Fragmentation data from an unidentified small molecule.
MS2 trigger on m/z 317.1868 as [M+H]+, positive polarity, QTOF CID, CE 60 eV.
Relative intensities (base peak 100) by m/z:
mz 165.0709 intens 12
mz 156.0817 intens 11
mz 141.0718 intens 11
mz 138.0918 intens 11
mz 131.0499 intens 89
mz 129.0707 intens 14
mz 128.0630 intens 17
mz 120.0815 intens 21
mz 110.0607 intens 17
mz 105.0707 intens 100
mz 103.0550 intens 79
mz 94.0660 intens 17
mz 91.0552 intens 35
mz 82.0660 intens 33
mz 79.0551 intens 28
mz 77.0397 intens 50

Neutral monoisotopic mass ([M+H]+): 317.1868 - 1.0073 = 316.1795 Da
Note: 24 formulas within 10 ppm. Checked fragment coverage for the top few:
C18H24N2O3 +2.6 ppm, 98%
C16H21FN6 -5.2 ppm, 81%
C12H25N6O2P +5.9 ppm, 77%
C11H21FN8O2 +7.5 ppm, 79%
C13H22F2N6O -8.8 ppm, 77%
m/z 131.0499 unexplained by C16H21FN6; explained by C18H24N2O3 as C9H7O+.
Best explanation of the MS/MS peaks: C18H24N2O3 (+2.6 ppm, RDBE 8).
Reading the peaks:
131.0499 C9H7O+, loss of C9H18N2O2
120.0815 C8H10N+, loss of C10H15NO3
110.0607 C6H8NO+, loss of C12H17NO2
105.0707 C8H9+, loss of C10H16N2O3
103.0550 C8H7+, loss of C10H18N2O3
91.0552 C7H7+, loss of C11H18N2O3; benzyl/tropylium
82.0660 C5H8N+, loss of C13H17NO3
79.0551 C6H7+, loss of C12H18N2O3
77.0397 C6H5+, loss of C12H20N2O3; phenyl
Parts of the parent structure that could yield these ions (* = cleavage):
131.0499 *Cc1cccc(CC(*)=O)c1
110.0607 *CC(=O)NC1(*)CCC1
105.0707 *Cc1cccc(C*)c1
103.0550 *Cc1cccc(C*)c1
Taken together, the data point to COCc1cccc(CC(=O)NC2CCC(=O)NC23CCC3)c1 (C18H24N2O3).
